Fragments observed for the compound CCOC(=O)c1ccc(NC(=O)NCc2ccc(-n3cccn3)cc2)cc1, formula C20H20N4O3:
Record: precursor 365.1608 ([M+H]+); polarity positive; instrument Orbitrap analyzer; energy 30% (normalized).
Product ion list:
120.044(30%) C7H6NO+ / 145.076(28%) C9H9N2+ / 157.076(100%) C10H9N2+ / 319.119(5%) C18H15N4O2+
